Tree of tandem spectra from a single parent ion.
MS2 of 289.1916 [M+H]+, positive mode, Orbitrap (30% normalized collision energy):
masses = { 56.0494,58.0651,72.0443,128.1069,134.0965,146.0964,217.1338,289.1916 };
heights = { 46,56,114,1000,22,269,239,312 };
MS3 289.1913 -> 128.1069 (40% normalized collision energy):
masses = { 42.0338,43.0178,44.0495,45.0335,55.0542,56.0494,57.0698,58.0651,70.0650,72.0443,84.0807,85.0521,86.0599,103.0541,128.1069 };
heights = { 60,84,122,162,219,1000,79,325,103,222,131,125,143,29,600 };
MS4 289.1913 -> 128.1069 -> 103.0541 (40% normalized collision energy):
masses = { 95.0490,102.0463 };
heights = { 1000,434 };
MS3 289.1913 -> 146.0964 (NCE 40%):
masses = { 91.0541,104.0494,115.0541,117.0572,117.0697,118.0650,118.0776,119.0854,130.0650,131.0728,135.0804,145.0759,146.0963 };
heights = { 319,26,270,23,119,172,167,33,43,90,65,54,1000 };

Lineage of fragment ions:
C17H25N2O2+ -(C10H11NO)-> C7H14NO+
C17H25N2O2+ -(C7H13NO2)-> C10H12N+
What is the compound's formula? C17H24N2O2. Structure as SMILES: O1CCN(CC(=O)Nc2ccc3c(c2)CCC3)C(C)(C)C1.
